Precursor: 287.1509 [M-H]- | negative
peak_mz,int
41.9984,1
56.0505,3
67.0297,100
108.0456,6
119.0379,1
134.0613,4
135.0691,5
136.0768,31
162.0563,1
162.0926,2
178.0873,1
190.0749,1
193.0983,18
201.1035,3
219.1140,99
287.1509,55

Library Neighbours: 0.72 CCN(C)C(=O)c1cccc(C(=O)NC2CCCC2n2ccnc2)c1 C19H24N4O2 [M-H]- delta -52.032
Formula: C15H20N4O2
Precursor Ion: C15H19N4O2-
Fragments: 219.1140 C12H15N2O2-, 193.0983 C10H13N2O2-, 136.0768 C8H10NO-, 108.0456 C6H6NO-, 67.0297 C3H3N2-
Smiles: CCc1[nH]c(=O)c(C(=O)N(C)CCn2cccn2)cc1C
Instrument: Orbitrap ID-X, MSn scans merged into one pseudo-MS2
Collision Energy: stepped or merged NCE 20/30/40/60
